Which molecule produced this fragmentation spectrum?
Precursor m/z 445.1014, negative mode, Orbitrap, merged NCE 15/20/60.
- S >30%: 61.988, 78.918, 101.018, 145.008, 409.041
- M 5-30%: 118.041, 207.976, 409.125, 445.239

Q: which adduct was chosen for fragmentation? [M+Cl]-. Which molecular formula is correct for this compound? C19H21ClF2N4O2. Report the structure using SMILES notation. CC(C)Cn1ncc(C(=O)NC2CCN(c3ccc(Cl)cc3)C2=O)c1C(F)F.
